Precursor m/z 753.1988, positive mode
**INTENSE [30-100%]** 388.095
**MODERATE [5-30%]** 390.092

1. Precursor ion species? [2M+Na]+
2. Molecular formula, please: C16H19N3O5S
3. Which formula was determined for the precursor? C32H38N6NaO10S2+
4. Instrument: Bruker timsTOF Pro 2
5. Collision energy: 20 eV
6. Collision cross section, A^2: 278.1
